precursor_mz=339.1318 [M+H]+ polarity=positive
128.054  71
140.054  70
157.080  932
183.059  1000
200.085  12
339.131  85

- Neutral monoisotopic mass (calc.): 338.1235
- Which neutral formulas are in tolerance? C10H17F3N8S (-1.1 ppm), C11H23Cl2F3N4 (-2.0 ppm), C15H22N4OS2 (+3.0 ppm), C16H23N2O2PS (+8.1 ppm); 71 CHNOPSFCl formulas within 10 ppm
- Neutral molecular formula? C15H22N4OS2
- What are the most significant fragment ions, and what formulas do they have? 183.059 C8H11N2OS+; 157.080 C7H13N2S+; 140.054 C7H10NS+; 128.054 C6H10NS+
- Candidate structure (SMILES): N(CCc1ncc(CC)s1)C(=O)NC(C)(C)c1nc(C)cs1
- Instrument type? Bruker timsTOF Pro 2
- Energy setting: 20 eV
- Collision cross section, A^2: 184.4
